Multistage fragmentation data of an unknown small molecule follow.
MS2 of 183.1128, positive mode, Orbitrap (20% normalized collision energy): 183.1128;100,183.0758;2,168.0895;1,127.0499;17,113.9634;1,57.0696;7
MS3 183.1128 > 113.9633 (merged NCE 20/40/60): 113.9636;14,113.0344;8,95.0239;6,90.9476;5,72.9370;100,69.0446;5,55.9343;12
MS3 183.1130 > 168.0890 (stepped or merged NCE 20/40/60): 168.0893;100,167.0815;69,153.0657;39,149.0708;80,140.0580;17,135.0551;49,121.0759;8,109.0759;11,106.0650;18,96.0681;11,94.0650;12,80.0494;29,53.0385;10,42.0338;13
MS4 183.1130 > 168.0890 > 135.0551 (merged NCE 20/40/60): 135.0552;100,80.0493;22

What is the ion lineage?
C9H15N2O2+ -(CH3)-> C8H12N2O2+ -(CH5O)-> C7H7N2O+
Selected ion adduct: [M+H]+
Which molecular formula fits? C9H14N2O2
Which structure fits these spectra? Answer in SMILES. Cn1cc(C(=O)O)c(C(C)(C)C)n1
Title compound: 3-tert-butyl-1-methyl-1H-pyrazole-4-carboxylic acid
